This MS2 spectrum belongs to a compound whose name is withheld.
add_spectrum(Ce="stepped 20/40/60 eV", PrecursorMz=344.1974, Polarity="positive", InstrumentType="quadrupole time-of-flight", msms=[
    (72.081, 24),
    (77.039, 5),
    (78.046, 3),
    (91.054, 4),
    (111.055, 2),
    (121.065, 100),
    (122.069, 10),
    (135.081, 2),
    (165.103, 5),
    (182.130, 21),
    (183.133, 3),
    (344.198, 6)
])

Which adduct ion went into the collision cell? [M+H]+
Neutral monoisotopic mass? 343.1896
Identify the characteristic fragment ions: 121.065 = methoxybenzyl; 91.054 = benzyl/tropylium; 77.039 = phenyl
Molecular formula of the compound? C19H25N3O3
Structural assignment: COc1ccc(CCC(=O)NC(c2nc(C3CC3)no2)C(C)C)cc1
